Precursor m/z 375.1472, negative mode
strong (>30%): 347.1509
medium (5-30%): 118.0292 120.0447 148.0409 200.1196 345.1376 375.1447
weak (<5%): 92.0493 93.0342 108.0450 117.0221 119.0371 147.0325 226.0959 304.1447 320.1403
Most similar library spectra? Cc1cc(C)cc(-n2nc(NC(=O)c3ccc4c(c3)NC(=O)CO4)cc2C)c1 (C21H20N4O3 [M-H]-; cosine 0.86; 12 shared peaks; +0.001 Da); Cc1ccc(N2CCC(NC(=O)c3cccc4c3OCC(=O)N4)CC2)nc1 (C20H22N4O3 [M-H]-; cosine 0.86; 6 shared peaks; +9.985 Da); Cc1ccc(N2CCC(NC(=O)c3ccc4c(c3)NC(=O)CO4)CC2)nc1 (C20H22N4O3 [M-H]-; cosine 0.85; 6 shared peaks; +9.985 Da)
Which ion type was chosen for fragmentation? [M-H]-
What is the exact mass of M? 376.1535
Anyone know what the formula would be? C21H20N4O3
Which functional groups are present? amide; lactam; benzene ring; pyrazole
SMILES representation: N(C(=O)c1ccc2c(c1)OCC(=O)N2)c1cc(C)n(-c2cc(C)cc(C)c2)n1
MS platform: Bruker timsTOF Pro 2
Energy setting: 40 eV
Collision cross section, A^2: 222.4
